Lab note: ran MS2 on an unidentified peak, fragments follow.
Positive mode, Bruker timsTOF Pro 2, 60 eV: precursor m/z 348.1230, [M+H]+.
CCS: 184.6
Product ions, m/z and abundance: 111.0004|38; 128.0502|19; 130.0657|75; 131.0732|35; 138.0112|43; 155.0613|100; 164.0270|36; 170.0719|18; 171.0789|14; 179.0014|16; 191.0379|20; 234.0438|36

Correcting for [M+H]+, the parent compound comes out at 348.1230 - 1.0073 = 347.1157 Da.
77 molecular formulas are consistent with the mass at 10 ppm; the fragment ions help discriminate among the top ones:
C16H18ClN5O2 +2.4 ppm, 100%
C15H18N5O3P +2.9 ppm, 100%
C14H14FN7O3 +4.3 ppm, 92%
The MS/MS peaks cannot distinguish C16H18ClN5O2 from C15H18N5O3P. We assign C16H18ClN5O2 (+2.4 ppm error, RDBE 10).
Main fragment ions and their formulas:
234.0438 C11H9ClN3O+, loss of C5H10N2O
191.0379 C10H8ClN2+, loss of C6H11N3O2
170.0719 C10H8N3+, loss of C6H11ClN2O2
155.0613 C10H7N2+, loss of C6H12ClN3O2
111.0004 C6H4Cl+, loss of C10H15N5O2
Substructures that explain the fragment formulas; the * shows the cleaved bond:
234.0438 *C(=O)Nc1nn(-c2ccccc2Cl)cc1C
191.0379 *c1nn(-c2ccccc2Cl)cc1C
170.0719 *Nc1nn(-c2ccccc2*)cc1C
155.0613 *c1ccccc1-n1cc(C)c(*)n1
It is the C16H18ClN5O2 compound drawn as C=CCNC(=O)CNC(=O)Nc1nn(-c2ccccc2Cl)cc1C.
